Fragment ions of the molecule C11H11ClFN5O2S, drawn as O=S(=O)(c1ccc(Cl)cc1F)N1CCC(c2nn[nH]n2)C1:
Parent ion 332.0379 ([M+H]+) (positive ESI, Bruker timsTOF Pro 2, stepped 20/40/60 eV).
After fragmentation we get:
(68.050; 5) <C4H6N+>|(74.016; 3)
(108.984; 24) <C6H2Cl+>|(116.991; 26)
(128.990; 66) <C6H3ClF+>|(144.985; 64)
(156.997; 18)|(192.952; 100) <C6H3ClFO2S+>
(202.039; 14) <C5H8N5O2S+>|(262.010; 21) <C10H10ClFNO2S+>
(289.020; 6)|(332.038; 32) <C11H12ClFN5O2S+>
Collision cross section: 170.2
